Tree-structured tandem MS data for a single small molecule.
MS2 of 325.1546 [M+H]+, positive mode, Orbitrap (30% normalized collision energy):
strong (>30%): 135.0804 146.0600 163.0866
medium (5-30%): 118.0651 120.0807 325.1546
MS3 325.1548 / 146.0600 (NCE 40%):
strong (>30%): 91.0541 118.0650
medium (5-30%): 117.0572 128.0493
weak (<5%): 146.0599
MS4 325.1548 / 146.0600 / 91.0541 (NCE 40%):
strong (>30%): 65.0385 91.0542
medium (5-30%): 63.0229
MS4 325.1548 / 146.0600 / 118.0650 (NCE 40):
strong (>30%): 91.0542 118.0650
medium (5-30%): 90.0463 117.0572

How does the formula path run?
C19H21N2O3+, minus C10H13NO2 gives C9H8NO+, minus C2HNO gives C7H7+
C19H21N2O3+, minus C10H13NO2 gives C9H8NO+, minus CO gives C8H8N+
formula: C19H20N2O3
smiles: C1Cc2c(NC(=O)Cc3ccc(C)c(OC)c3)cccc2C(=O)N1
